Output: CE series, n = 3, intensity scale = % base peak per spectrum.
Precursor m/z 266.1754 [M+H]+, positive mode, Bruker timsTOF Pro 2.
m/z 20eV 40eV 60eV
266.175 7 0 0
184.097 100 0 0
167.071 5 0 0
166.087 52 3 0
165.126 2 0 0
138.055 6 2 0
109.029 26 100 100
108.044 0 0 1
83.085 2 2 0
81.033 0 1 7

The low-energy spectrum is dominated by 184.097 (C9H14NO3+), the high-energy spectrum by 109.029 (C6H5O2+).
{"fragments": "184.097 C9H14NO3+; 166.087 C9H12NO2+; 109.029 C6H5O2+", "formula": "C15H23NO3", "smiles": "Cc1ccoc1C(=O)N(CCCO)C1CCCCC1"}
